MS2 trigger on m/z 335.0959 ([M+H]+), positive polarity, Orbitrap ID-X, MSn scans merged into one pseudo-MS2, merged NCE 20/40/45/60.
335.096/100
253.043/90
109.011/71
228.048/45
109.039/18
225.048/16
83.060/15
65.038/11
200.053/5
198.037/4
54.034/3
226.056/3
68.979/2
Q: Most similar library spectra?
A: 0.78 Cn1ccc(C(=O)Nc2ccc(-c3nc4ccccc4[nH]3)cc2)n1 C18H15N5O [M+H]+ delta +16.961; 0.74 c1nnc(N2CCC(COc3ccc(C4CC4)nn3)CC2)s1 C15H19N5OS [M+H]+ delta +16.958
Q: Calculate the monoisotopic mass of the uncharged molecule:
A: 334.0888
Q: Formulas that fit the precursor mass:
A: C10H10N10O4 (-0.1 ppm), C18H14N4OS (-0.6 ppm), C10H18N6O3S2 (+1.3 ppm), C14H20Cl2F4 (+2.4 ppm); 44 CHNOPSFCl formulas within 5 ppm
Q: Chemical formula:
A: C18H14N4OS
Q: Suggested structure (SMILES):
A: Cn1nccc1C(=O)Nc1ccc(-c2nc3ccccc3s2)cc1
